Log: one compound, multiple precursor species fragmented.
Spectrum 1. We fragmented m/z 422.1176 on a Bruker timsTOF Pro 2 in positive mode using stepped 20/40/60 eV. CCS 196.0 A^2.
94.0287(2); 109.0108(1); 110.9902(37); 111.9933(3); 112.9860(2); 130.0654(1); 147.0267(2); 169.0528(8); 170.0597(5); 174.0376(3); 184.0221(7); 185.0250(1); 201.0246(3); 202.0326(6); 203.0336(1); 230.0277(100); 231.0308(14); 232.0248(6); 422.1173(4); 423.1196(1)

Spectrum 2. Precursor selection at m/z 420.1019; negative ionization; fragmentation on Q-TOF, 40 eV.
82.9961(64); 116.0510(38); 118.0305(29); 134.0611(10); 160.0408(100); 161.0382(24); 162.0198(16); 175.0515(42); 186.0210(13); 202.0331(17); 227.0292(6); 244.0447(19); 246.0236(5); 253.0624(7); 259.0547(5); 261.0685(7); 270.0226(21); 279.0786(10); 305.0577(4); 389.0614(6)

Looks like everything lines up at 421.1103 from 422.1176 as [M+H]+; 421.1092 from 420.1019 as [M-H]- neutral.
{"formula": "C22H19N3O4S", "fragments": "from the [M+H]+ precursor, 230.0277 C12H8NO2S+, 202.0326 C11H8NOS+, 184.0221 C11H6NS+, 174.0376 C10H8NS+, 110.9902 C5H3OS+", "smiles": "CNC(=O)C1CN(C(=O)c2cccc(NC(=O)c3cccs3)c2)c2ccccc2O1", "name": "N-methyl-4-[3-(thiophene-2-amido)benzoyl]-3,4-dihydro-2H-1,4-benzoxazine-2-carboxamide"}
